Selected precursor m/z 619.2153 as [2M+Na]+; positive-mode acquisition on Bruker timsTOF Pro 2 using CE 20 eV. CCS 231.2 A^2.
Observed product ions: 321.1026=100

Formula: C14H16F2N2O3
Precursor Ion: C28H32F4N4NaO6+
